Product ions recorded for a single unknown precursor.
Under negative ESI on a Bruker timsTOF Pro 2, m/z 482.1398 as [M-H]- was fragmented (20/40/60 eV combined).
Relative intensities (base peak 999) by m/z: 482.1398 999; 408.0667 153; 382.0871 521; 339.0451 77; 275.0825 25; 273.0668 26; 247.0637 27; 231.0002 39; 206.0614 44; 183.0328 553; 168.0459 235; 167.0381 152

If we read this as [M-H]-, the neutral should be 482.1398 + 1.0073 = 483.1471 Da.
With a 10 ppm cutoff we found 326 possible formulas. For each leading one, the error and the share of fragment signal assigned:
C23H23FN5O4P -0.2 ppm, 100%
C24H23ClFN5O3 -0.6 ppm, 100%
C16H27ClFN7O5S +0.8 ppm, 100%
C24H25N3O6S +1.4 ppm, 100%
The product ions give C24H25N3O6S and C23H23FN5O4P the same support; formula: C24H25N3O6S (+1.4 ppm, RDBE 14).
Fragments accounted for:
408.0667 C20H14N3O5S-, loss of C4H10O
382.0871 C19H16N3O4S-, loss of C5H8O2 (Boc group as isobutene + CO2)
339.0451 C17H11N2O4S-, loss of C7H13NO2
168.0459 C11H6NO-, loss of C13H18N2O5S
Cleavage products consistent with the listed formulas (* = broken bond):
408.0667 *C(=O)NCCOc1cccc(NS(=O)(=O)c2ccc3c4c(cccc24)C(=O)N3)c1
382.0871 *NCCOc1cccc(NS(=O)(=O)c2ccc3c4c(cccc24)C(=O)N3)c1
339.0451 *Oc1cccc(NS(=O)(=O)c2ccc3c4c(cccc24)C(=O)N3)c1
168.0459 *c1ccc2c3c(cccc13)C(=O)N2
The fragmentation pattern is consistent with CC(C)(C)OC(=O)NCCOc1cccc(NS(=O)(=O)c2ccc3c4c(cccc24)C(=O)N3)c1, formula C24H25N3O6S.
